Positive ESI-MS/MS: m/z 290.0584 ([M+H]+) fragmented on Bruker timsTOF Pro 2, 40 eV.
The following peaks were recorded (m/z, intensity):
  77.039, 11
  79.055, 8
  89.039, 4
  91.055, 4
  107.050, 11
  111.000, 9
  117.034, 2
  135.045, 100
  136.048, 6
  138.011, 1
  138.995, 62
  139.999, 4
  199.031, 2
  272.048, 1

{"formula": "C15H12ClNO3", "smiles": "O=C(O)c1cccc(CNC(=O)c2ccc(Cl)cc2)c1"}
